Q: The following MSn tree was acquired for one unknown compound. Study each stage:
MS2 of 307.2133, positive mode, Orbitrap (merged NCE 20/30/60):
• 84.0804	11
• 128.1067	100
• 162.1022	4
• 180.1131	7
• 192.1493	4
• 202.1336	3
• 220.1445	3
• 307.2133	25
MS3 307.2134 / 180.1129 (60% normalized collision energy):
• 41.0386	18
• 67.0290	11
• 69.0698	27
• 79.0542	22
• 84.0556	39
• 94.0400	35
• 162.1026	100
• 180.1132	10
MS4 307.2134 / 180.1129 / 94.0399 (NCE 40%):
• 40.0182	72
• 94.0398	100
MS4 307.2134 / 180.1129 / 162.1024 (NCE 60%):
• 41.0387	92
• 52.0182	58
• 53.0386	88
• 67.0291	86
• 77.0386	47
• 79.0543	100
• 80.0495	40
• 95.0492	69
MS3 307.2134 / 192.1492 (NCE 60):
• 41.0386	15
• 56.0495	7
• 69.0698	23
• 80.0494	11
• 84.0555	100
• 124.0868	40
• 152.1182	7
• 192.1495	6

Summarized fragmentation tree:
C16H27N4O2+, minus C7H13NO gives C9H14N3O+, minus C5H10O gives C4H4N3+
C16H27N4O2+, minus C7H13NO gives C9H14N3O+, minus H2O gives C9H12N3+
C16H27N4O2+, minus C5H9NO2 gives C11H18N3+
- Ion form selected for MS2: [M+H]+
- Give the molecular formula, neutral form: C16H26N4O2
- Tentative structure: CC(C)(C(=O)Nc1cc(C2CCCC2)[nH]n1)N1CCOCC1
